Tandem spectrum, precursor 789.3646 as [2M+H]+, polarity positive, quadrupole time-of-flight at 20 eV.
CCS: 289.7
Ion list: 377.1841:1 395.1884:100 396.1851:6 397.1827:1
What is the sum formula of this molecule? C22H23FN4O2.
